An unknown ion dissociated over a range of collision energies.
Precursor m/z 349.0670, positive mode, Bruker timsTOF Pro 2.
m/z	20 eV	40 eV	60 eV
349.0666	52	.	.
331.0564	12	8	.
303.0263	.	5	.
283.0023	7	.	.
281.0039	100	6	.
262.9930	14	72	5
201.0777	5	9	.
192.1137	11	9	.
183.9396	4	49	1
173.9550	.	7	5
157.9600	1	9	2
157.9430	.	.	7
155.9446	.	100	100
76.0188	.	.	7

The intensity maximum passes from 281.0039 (C10H10BrN4O+) at low energy to 155.9446 (C5H3BrN+) at high energy.
Question: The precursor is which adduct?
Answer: [M+H]+
Question: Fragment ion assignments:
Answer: 331.0564 C15H16BrN4+; 281.0039 C10H10BrN4O+; 262.9930 C10H8BrN4+; 192.1137 C10H14N3O+; 183.9396 C6H3BrNO+; 155.9446 C5H3BrN+
Question: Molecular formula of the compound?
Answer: C15H17BrN4O
Question: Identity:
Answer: 3-bromo-N-[1-(1-cyclopropylethyl)-5-methyl-1H-pyrazol-3-yl]pyridine-2-carboxamide
Question: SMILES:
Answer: Cc1cc(NC(=O)c2ncccc2Br)nn1C(C)C1CC1
